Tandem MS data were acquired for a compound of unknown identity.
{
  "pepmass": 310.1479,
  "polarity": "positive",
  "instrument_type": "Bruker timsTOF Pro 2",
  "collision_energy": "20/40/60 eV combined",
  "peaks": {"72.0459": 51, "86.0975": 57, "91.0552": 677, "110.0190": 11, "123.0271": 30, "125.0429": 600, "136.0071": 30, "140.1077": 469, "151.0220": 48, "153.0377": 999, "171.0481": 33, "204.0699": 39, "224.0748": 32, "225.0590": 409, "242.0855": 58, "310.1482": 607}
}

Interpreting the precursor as [M+H]+ gives M = 310.1479 - 1.0073, i.e. 309.1406 Da.
25 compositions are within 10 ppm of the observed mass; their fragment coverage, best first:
C10H24N5O2PS +5.8 ppm, 80%
C16H23NO3S +2.5 ppm, 78%
C9H20FN7O2S +7.4 ppm, 61%
C11H21F2N5OS -9.3 ppm, 61%
Equal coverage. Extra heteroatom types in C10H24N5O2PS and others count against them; C16H23NO3S stands (+2.5 ppm, RDBE 6).
Subformula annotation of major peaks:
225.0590 C11H13O3S+, loss of C5H11N
153.0377 C8H9OS+, loss of C8H15NO2
140.1077 C8H14NO+, loss of C8H10O2S
125.0429 C7H9S+, loss of C9H15NO3
91.0552 C7H7+, loss of C9H17NO3S
The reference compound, Cc1ccc(S(=O)(=O)CCC(=O)NC2CCCC2)c(C)c1, has the formula C16H23NO3S.
